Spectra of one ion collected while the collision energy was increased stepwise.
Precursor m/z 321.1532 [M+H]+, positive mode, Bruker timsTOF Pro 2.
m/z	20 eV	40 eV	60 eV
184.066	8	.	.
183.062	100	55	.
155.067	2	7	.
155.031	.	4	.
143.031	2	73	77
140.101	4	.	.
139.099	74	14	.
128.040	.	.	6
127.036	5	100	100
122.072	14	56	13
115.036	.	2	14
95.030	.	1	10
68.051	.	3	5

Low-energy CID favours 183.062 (C10H9F2O+), whereas high-energy CID favours 127.036 (C7H5F2+).
Write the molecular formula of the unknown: C16H18F2N4O. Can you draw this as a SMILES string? Fc1cc(F)c2c(c1)OCCCC2NCc1nc(C2CC2)n[nH]1. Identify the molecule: N-[(3-cyclopropyl-1H-1,2,4-triazol-5-yl)methyl]-6,8-difluoro-2,3,4,5-tetrahydro-1-benzoxepin-5-amine.
